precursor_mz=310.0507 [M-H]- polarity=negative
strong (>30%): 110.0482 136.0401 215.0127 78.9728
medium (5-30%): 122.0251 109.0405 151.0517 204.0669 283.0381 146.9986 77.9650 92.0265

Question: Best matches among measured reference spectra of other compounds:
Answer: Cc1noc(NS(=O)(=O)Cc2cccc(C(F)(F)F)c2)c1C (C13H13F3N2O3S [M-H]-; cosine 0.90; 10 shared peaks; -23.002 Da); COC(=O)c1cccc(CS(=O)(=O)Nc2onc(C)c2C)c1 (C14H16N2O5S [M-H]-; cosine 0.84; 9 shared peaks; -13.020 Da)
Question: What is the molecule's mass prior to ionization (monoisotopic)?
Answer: 311.0576
Question: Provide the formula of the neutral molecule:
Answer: C12H13N3O5S
Question: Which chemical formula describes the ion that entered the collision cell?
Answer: C12H12N3O5S-
Question: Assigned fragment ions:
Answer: 215.0127 C7H7N2O4S-; 136.0401 C7H6NO2-; 110.0482 C5H6N2O-
Question: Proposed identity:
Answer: N-(3,4-dimethyl-1,2-oxazol-5-yl)-1-(3-nitrophenyl)methanesulfonamide
Question: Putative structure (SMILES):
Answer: Cc1noc(NS(=O)(=O)Cc2cccc([N+](=O)[O-])c2)c1C
Question: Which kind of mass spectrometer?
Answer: Bruker timsTOF Pro 2
Question: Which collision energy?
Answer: 40 eV
Question: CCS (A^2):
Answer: 166.5
